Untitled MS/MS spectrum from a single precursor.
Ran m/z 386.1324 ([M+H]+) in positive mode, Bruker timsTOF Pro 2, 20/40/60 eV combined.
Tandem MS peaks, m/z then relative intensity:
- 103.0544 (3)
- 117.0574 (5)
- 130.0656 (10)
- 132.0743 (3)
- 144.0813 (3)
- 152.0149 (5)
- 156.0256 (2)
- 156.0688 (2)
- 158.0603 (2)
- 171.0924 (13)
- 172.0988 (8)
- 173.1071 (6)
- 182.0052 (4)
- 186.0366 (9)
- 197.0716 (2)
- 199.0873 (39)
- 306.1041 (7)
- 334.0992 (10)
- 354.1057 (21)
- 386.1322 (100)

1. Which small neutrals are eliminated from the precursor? CH4O (methanol) to 354.1057
2. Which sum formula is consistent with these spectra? C20H17F2N3O3
3. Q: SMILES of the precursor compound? O=C(OC)c1cc(NC(=O)c2ccc(-n3nc(C)cc3C)cc2)c(F)cc1F
4. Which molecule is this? methyl 5-[4-(3,5-dimethyl-1H-pyrazol-1-yl)benzamido]-2,4-difluorobenzoate
